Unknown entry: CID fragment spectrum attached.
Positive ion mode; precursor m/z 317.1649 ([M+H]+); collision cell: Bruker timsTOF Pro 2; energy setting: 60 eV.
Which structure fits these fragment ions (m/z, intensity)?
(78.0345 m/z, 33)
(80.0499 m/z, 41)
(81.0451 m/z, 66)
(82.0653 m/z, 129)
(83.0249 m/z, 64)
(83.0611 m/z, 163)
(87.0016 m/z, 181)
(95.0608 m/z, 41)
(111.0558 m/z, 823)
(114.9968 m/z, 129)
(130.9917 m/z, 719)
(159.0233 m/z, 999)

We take [M+H]+, so the intact neutral weighs 317.1649 - 1.0073 = 316.1576 Da.
Of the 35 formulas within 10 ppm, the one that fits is C13H24N4O3S (+2.3 ppm, RDBE 4).
Consistent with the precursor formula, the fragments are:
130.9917 C3H3N2O2S+, loss of C10H22N2O
114.9968 C3H3N2OS+, loss of C10H22N2O2
87.0016 C2H3N2S+, loss of C11H22N2O3
83.0611 C4H7N2+, loss of C9H18N2O3S
82.0653 C5H8N+, loss of C8H17N3O3S
Substructure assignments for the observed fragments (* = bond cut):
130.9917 *n1nccc1S(*)(=O)=O
83.0611 *Cn1nccc1*
82.0653 *C1CCN(*)CC1
Note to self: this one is CCn1nccc1S(=O)(=O)N1CCC(OCCCN)CC1, C13H24N4O3S.
